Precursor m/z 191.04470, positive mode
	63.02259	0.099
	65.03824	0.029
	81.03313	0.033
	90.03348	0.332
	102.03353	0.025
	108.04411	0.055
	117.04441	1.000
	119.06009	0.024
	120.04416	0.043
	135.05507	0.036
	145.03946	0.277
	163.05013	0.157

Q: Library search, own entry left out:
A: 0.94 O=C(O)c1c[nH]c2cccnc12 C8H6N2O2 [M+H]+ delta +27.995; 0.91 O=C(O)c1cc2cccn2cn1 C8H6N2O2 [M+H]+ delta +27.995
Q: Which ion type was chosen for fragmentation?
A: [M+H]+
Q: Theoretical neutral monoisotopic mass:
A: 190.0378
Q: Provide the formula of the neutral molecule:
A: C9H6N2O3
Q: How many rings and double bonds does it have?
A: 8
Q: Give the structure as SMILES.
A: O=C(O)c1ccc2c(=O)[nH]ccc2n1
Q: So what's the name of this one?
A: 5-oxo-5,6-dihydro-1,6-naphthyridine-2-carboxylic acid
Q: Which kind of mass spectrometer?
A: Orbitrap ID-X
Q: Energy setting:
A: 60% (normalized)
